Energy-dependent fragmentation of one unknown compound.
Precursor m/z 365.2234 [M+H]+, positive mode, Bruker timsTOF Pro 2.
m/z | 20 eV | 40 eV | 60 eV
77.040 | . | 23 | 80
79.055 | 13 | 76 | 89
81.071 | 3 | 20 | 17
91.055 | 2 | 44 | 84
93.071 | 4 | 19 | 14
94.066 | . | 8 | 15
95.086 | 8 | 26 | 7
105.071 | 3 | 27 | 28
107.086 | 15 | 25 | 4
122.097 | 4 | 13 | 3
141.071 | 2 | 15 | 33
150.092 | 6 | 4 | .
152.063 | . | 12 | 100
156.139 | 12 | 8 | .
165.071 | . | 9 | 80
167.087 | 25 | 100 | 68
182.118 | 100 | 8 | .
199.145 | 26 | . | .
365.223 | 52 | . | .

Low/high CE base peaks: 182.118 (C10H16NO2+) / 152.063 (C12H8+).
1. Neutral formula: C23H28N2O2
2. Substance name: 3-cyclobutyl-3-(methoxymethyl)-N-[(1R,2S)-2-(naphthalen-2-yl)cyclopropyl]azetidine-1-carboxamide
3. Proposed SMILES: COCC1(C2CCC2)CN(C(=O)NC2CC2c2ccc3ccccc3c2)C1
